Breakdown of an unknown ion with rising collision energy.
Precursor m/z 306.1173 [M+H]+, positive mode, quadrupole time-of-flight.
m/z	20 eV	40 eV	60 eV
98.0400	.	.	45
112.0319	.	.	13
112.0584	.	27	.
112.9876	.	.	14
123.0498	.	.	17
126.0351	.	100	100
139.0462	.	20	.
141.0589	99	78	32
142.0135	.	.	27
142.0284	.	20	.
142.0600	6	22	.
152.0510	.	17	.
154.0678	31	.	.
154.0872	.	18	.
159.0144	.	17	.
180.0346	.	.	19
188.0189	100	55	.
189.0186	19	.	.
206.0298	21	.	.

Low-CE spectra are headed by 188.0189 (C7H7FNO2S+); high-CE spectra are headed by 126.0351 (C6H5FNO+).
Question: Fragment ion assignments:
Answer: 206.0298 C7H9FNO3S+; 188.0189 C7H7FNO2S+; 126.0351 C6H5FNO+; 112.0319 C6H5FO+; 98.0400 C5H5FN+
Question: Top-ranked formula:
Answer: C13H20FNO4S
Question: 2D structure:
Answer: COc1cc(F)ccc1NS(=O)(=O)CC(OC)C(C)C
Question: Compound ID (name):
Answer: N-(4-fluoro-2-methoxyphenyl)-2-methoxy-3-methylbutane-1-sulfonamide
